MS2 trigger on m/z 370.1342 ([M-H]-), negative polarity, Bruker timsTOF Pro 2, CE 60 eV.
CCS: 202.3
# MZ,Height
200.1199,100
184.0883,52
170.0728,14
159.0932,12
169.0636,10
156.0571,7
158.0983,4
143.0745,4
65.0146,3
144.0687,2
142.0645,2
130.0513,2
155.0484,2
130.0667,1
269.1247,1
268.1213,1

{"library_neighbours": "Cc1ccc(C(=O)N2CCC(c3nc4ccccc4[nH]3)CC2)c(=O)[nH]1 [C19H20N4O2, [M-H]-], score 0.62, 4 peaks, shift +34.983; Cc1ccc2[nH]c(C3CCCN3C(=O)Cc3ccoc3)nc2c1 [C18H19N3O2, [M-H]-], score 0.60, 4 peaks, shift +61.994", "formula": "C18H21N5O2S", "smiles": "n1(-c2ccccc2C(C)C)nc(C(=O)Nc2nc(COC)cs2)nc1C"}
